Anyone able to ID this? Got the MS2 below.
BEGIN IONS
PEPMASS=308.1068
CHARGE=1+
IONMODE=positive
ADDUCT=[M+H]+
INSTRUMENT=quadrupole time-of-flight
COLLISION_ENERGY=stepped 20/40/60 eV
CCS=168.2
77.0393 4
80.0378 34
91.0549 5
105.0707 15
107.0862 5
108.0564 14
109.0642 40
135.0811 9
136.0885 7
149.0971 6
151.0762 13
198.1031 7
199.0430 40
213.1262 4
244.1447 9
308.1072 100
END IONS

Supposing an [M+H]+ ion, M works out to 308.1068 - 1.0073 = 307.0995 Da.
10 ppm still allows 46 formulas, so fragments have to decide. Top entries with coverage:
C14H17N3O3S +1.5 ppm, 100%
C14H15ClFN5 -1.6 ppm, 96%
C11H18FN3O4S -2.2 ppm, 100%
C12H22NO4PS -3.9 ppm, 100%
C8H18N7O2PS +4.9 ppm, 100%
Fragment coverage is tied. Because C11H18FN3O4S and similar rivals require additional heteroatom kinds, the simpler C14H17N3O3S is chosen (+1.5 ppm; RDBE 8).
Candidate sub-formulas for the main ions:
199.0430 C9H11O3S+, loss of C5H7N3
135.0811 C9H11O+, loss of C5H7N3O2S
108.0564 C5H6N3+, loss of C9H12O3S
107.0862 C8H11+, loss of C6H7N3O3S
105.0707 C8H9+, loss of C6H9N3O3S
91.0549 C7H7+, loss of C7H11N3O3S
80.0378 C4H4N2+, loss of C10H14NO3S
Our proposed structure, Cc1cc(C)cc(OC)c1S(=O)(=O)N(C)c1cnccn1, matches the formula C14H17N3O3S.
